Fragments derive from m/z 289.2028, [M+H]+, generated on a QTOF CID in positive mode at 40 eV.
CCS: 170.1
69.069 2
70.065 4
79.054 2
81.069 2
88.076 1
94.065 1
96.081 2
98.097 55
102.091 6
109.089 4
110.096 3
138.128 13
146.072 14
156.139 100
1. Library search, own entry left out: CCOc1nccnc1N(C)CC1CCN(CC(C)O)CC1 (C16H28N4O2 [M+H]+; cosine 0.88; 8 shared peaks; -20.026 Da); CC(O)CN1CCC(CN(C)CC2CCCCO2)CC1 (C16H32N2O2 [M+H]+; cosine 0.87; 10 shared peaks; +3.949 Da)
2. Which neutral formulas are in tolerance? C16H24N4O (+1.8 ppm), C13H25FN4O2 (-2.2 ppm), C16H32S2 (+3.4 ppm), C15H28O5 (+6.4 ppm); 9 CHNOPSFCl formulas within 10 ppm
3. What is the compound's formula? C16H24N4O
4. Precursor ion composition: C16H25N4O+
5. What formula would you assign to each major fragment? 156.139 C9H18NO+; 146.072 C8H8N3+; 98.097 C6H12N+
6. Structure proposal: CC(O)CN1CCC(CN(C)c2ncccc2C#N)CC1
